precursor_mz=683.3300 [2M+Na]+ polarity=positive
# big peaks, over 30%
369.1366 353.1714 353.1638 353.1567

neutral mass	330.1692
formula	C17H22N4O3
precursor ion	C34H44N8NaO6+
instrument	Bruker timsTOF Pro 2
collision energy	60 eV
ccs	251.4
